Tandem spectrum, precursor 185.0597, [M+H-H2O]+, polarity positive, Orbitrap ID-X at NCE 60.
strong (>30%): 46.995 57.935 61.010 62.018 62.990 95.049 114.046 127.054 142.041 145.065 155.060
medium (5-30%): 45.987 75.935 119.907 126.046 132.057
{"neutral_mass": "202.0630", "formula": "C12H10O3", "groups": "carboxylic acid, methoxy, benzene ring", "name": "3-Methoxy-2-naphthoic acid", "smiles": "COc1cc2ccccc2cc1C(=O)O"}
